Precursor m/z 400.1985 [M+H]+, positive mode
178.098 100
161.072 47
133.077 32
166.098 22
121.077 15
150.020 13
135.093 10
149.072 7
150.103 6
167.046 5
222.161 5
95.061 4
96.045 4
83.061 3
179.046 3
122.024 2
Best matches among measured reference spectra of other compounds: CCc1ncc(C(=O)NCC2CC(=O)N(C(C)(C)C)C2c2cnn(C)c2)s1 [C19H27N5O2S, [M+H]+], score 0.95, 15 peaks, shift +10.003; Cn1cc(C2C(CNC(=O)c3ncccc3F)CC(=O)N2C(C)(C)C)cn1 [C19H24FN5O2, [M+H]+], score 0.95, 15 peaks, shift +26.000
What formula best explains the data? C20H25N5O4
Peak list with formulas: 178.098 C9H12N3O+, 166.098 C8H12N3O+, 161.072 C9H9N2O+, 133.077 C8H9N2+, 121.077 C7H9N2+
Structure, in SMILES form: Cn1cc(C2C(CNC(=O)c3cncc(C(=O)O)c3)CC(=O)N2C(C)(C)C)cn1
Instrument: Bruker timsTOF Pro 2
Collision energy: 40 eV
CCS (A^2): 200.7
